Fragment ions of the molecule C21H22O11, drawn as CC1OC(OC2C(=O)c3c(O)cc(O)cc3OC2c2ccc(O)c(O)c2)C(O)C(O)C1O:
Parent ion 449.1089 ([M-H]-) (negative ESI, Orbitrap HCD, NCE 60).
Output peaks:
strong (>30%): 65.003 107.014 123.045 125.024 150.032 151.004 151.040 152.011
medium (5-30%): 83.014 175.040 178.999 285.040
